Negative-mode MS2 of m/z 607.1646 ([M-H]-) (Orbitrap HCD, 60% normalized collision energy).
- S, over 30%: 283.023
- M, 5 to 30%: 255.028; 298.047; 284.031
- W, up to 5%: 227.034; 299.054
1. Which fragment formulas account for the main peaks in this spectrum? 298.047 C16H10O6-, 284.031 C15H8O6-, 283.023 C15H7O6-
2. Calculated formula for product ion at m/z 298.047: C16H10O6-
3. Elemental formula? C28H32O15
4. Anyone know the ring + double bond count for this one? 13
5. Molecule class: Flavonoid glycosides
6. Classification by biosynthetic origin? Shikimates and Phenylpropanoids / Flavonoids
7. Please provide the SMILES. C1(Oc2cc(O)c3c(=O)c(OC4OC(CO)C(O)C(O)C4O)c(-c4ccc(OC)cc4)oc3c2)OC(C)C(O)C(O)C1O
